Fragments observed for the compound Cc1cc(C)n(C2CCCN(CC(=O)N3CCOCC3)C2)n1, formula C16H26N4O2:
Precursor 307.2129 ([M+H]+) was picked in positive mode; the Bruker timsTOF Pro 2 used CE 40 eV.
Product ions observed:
**30-100%** 96.0815
**5-30%** 211.1445, 181.1342, 100.0764
**0-5%** 124.0765, 157.0977, 98.0971, 112.0762
CCS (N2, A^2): 172.8
